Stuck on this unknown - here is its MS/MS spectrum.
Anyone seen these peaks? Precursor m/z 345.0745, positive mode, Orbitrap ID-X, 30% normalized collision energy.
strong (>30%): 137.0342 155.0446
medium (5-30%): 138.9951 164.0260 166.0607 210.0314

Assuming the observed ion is [M+H]+, M is 345.0745 - 1.0073 = 344.0672 Da.
The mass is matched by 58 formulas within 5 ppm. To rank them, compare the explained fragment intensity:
C16H13ClN4O3 -1.1 ppm, 100%
C11H14Cl2N8O +1.3 ppm, 100%
C11H10F2N6O5 -2.5 ppm, 100%
C11H14Cl2N8O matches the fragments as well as C16H13ClN4O3; still, the formula is C16H13ClN4O3 (-1.1 ppm, RDBE 12).
Interpretation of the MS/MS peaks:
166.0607 C7H8N3O2+, loss of C9H6ClNO
164.0260 C9H7ClN+, loss of C7H7N3O3
137.0342 C6H5N2O2+, loss of C10H9ClN2O
Which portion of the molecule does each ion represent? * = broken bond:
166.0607 *CNC(=O)c1ccc(=O)n(C)n1
137.0342 *C(=O)c1ccc(=O)n(C)n1
The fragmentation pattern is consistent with Cn1nc(C(=O)NCc2cc(-c3ccc(Cl)cc3)on2)ccc1=O, formula C16H13ClN4O3.
